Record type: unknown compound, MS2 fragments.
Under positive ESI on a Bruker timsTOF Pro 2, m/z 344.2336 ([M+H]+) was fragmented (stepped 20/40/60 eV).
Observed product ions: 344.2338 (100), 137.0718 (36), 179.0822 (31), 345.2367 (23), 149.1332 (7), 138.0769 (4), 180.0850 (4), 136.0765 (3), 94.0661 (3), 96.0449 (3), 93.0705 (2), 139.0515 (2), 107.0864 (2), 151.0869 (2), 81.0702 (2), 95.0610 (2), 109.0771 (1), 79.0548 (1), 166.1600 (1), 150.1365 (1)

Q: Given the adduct [M+H]+, what is the neutral mass? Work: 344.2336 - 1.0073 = 343.2263 Da.
For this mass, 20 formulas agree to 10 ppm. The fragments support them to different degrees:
C20H29N3O2 +1.0 ppm, 75%
C17H30FN3O3 -2.3 ppm, 51%
C15H30ClN7 +3.5 ppm, 70%
C17H33N3O2S -8.8 ppm, 54%
Result: C20H29N3O2 explains the most MS/MS signal at +1.0 ppm, RDBE 8.
Which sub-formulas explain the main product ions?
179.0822 C9H11N2O2+, loss of C11H19N
149.1332 C11H17+, loss of C9H13N3O2
137.0718 C7H9N2O+, loss of C13H21NO
Cleavage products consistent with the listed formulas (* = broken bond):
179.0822 *C(=O)CCc1c(C)nc(=O)[nH]c1C
149.1332 *CC1C2CC3CC(C2)CC1C3
137.0718 *Cc1c(C)nc(=O)[nH]c1C
Conclusion: N-[(adamantan-2-yl)methyl]-3-(4,6-dimethyl-2-oxo-1,2-dihydropyrimidin-5-yl)propanamide, C20H29N3O2, Cc1nc(=O)[nH]c(C)c1CCC(=O)NCC1C2CC3CC(C2)CC1C3.
